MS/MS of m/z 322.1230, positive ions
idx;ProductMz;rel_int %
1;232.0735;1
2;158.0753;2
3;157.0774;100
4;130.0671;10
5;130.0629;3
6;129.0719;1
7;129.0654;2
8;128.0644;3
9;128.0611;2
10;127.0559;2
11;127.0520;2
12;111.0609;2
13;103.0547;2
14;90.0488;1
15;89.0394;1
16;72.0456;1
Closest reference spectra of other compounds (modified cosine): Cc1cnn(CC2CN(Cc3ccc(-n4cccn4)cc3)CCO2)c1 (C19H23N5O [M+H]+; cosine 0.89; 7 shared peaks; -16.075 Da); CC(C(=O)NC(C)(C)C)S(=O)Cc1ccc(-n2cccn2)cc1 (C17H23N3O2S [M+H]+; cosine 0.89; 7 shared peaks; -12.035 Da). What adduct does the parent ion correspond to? [M+H]+. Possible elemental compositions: C11H18F2N5O2P (-2.8 ppm), C9H18F3N3O6 (+3.0 ppm), C15H19N3O3S (+3.1 ppm), C10H23ClF2N3O2P (-8.5 ppm); 52 CHNOPSFCl formulas within 10 ppm. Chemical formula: C15H19N3O3S. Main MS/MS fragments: 157.0774 C10H9N2+. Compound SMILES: CC(C(=O)N(C)C)S(=O)(=O)Cc1ccc(-n2cccn2)cc1. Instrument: Bruker timsTOF Pro 2. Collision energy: 40 eV. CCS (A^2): 248.8.
